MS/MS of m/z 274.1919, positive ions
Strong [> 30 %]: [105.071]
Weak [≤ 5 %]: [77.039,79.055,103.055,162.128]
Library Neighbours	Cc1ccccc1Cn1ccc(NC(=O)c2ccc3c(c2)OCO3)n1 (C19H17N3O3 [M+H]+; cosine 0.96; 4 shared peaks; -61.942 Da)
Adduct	[M+H]+
Candidate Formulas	C16H23N3O (+1.9 ppm), C13H24FN3O2 (-2.3 ppm), C15H28ClNO (-4.8 ppm); 6 CHNOPSFCl formulas within 10 ppm
Formula	C16H23N3O
Fragments	105.071 C8H9+; 79.055 C6H7+
Diagnostic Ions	77.039 = phenyl
Smiles	CCN(Cc1nnc(C(C)C)o1)Cc1ccccc1C
Name	ethyl[(2-methylphenyl)methyl]{[5-(propan-2-yl)-1,3,4-oxadiazol-2-yl]methyl}amine
Instrument	Bruker timsTOF Pro 2
Collision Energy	40 eV
Ccs	168.6
